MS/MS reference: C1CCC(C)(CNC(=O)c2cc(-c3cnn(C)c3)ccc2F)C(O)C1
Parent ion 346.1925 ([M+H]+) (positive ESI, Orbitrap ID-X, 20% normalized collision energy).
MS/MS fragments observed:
203.0614 999
328.1817 458
220.0880 401
232.0880 205
109.1009 102
346.1911 62
